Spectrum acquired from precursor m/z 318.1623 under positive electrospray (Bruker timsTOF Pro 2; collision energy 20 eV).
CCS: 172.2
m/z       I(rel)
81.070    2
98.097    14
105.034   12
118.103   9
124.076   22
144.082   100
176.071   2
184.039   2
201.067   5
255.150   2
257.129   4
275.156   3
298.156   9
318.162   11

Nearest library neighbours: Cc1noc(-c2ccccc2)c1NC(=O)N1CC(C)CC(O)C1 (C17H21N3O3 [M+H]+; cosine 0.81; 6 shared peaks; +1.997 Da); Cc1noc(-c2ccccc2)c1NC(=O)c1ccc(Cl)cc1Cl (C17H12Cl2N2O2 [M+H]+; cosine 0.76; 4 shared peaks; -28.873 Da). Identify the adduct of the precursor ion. [M+H]+. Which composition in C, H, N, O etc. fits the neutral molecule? C17H20FN3O2. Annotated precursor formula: C17H21FN3O2+. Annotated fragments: 144.082 C7H11FNO+, 124.076 C7H10NO+, 118.103 C6H13FN+, 105.034 C7H5O+, 98.097 C6H12N+. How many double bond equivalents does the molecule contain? 9. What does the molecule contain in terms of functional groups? urea; benzene ring; piperidine. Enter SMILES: Cc1noc(-c2ccccc2)c1NC(=O)N1CCCC(C)(F)C1.
